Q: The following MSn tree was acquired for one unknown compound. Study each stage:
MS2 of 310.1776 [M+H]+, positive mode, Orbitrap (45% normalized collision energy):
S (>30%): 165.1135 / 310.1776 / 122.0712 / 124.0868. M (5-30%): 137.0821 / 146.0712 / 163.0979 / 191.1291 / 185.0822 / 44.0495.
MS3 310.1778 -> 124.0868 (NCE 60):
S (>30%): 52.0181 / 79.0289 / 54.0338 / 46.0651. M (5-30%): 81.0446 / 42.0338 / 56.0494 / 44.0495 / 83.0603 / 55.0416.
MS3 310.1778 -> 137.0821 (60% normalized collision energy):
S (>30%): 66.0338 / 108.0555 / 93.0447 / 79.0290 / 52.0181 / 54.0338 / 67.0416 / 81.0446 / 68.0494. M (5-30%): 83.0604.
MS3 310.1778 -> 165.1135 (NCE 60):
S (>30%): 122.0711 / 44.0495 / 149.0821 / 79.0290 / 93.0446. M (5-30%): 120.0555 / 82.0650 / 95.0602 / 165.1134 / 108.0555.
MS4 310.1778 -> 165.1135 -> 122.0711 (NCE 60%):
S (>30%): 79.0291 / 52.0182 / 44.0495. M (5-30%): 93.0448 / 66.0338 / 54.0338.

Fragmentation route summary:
C16H20N7+ -(C10H10N4)-> C6H10N3+
C16H20N7+ -(C10H11N3)-> C6H9N4+
C16H20N7+ -(C8H7N3)-> C8H13N4+ -(C2H5N)-> C6H8N3+
{"formula": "C16H19N7", "smiles": "CN(C)c1ccc(N2CCN(c3cnccc3C#N)CC2)nn1"}
